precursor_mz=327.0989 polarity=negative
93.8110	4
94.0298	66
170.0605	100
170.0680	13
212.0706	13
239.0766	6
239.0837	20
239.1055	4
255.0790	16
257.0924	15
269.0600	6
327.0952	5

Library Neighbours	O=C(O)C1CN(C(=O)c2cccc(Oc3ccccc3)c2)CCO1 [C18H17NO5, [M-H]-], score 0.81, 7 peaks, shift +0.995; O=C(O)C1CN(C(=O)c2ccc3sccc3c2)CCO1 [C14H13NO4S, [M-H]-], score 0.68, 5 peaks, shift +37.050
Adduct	[M-H]-
Candidate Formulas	C8H18F2N8S2 (-0.7 ppm), C17H22ClFOS (-0.7 ppm), C17H16N2O5 (+0.8 ppm), C12H17ClF4N4 (-4.9 ppm), C10H21FN4O3S2 (+6.9 ppm); 69 CHNOPSFCl formulas within 10 ppm
Formula	C17H16N2O5
Fragments	257.0924 C14H13N2O3-; 239.0766 C11H13NO5-; 212.0706 C13H10NO2-; 170.0605 C11H8NO-; 94.0298 C5H4NO-
Smiles	O=C(O)C1CN(C(=O)c2ccc(Oc3cccnc3)cc2)CCO1
Name	4-[4-(pyridin-3-yloxy)benzoyl]morpholine-2-carboxylic acid
Instrument	Bruker timsTOF Pro 2
Collision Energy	40 eV
Ccs	178.2
